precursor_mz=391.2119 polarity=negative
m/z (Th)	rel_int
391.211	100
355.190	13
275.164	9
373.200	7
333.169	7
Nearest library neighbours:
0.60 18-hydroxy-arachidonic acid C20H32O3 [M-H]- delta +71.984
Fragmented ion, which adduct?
[M-H]-
Suggest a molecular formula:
C22H32O6
Formula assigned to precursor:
C22H31O6-
Which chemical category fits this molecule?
Organoheterocyclic compounds / Oxepanes
Molecule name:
Epoxyphomalin C
Please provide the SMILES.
C=C1C(O)C(O)C2(CC3C(C)=CCC4C(C)(C(=O)O)CCCC34C)OC2C1O
Which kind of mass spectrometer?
Orbitrap ID-X
Energy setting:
NCE 20
